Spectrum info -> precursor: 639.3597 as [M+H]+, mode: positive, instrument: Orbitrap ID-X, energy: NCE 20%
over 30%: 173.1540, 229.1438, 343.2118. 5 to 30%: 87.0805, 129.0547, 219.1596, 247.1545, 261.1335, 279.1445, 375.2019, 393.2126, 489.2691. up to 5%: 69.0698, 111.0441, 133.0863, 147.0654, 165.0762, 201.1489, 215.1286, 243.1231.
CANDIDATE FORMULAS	C34H52ClF5O3 (-0.1 ppm), C33H57Cl2FO6 (+1.3 ppm), C24H50N10O8S (-1.5 ppm), C30H54O14 (+1.7 ppm); 225 CHNOPSFCl formulas within 5 ppm
FORMULA	C30H54O14
CLASS	Organic acids and derivatives > Peptidomimetics > Depsipeptides
GROUPS	ester; alcohol
SMILES	CCC(C)C(O)C(=O)OC(C(=O)OC(C(=O)OC(C(=O)OCC(O)C(O)C(O)C(O)CO)C(C)CC)C(C)CC)C(C)CC
